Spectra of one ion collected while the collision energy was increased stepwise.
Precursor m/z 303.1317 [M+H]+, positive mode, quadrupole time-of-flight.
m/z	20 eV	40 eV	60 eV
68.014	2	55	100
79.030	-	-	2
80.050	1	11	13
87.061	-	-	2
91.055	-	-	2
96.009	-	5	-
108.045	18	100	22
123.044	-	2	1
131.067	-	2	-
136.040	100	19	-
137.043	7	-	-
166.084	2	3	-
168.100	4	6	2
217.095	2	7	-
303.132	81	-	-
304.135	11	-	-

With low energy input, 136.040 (C7H6NO2+) is the prominent product ion; with high energy input, 68.014 (C3H2NO+) is.
{"fragments": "136.040 C7H6NO2+, 108.045 C6H6NO+, 80.050 C5H6N+, 68.014 C3H2NO+", "formula": "C14H17F3N2O2", "smiles": "C(=O)(c1conc1C1CC1)N1CCCC(CC(F)(F)F)C1"}
